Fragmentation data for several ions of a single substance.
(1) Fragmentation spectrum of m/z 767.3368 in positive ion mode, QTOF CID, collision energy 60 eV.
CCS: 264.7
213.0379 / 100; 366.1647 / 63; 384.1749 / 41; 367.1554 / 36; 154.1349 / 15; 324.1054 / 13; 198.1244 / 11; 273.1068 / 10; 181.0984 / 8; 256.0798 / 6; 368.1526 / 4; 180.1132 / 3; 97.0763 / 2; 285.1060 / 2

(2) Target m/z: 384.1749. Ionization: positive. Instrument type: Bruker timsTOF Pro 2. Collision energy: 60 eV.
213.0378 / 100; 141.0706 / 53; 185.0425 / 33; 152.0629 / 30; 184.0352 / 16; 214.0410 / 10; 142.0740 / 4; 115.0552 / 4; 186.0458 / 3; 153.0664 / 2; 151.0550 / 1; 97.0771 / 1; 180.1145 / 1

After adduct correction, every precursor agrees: 383.1648 from 767.3368 as [2M+H]+, 383.1676 from 384.1749 as [M+H]+.
Predicted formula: C21H25N3O2S. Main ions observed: from the [2M+H]+ precursor, 366.1647 C21H24N3OS+; 324.1054 C19H18NO2S+; 213.0379 C13H9OS+; 198.1244 C9H16N3O2+; 154.1349 C8H16N3+. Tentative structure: NCCNC(=O)C1CCCN(C(=O)c2cc3c(s2)-c2ccccc2CC3)C1.
